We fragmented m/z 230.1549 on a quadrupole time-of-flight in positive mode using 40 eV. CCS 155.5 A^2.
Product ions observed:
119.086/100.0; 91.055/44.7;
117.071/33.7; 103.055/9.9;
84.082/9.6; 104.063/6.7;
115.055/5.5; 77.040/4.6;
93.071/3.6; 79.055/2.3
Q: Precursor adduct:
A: [M+H-H2O]+
Q: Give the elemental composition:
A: C15H21NO2
Q: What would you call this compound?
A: N-(2-cyclopropyl-2-hydroxyethyl)-2-(2-ethylphenyl)acetamide
Q: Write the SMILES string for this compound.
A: CCc1ccccc1CC(=O)NCC(O)C1CC1
